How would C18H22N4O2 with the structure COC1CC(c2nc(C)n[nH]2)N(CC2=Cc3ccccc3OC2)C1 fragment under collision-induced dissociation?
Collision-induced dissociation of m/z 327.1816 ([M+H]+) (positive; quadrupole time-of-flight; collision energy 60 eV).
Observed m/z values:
91.055 47
115.055 100
117.071 56
127.055 14
144.058 4
145.066 67
149.083 4
